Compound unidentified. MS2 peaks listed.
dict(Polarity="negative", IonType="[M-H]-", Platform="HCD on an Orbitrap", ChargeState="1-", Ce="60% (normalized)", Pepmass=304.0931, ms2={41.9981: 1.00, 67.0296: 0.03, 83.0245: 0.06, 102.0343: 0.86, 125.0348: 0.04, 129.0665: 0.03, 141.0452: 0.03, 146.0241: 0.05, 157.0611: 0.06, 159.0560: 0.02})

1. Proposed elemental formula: C14H15N3O5
2. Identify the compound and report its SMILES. COCCNC(=O)Cn1nc(C(=O)O)c2ccccc2c1=O
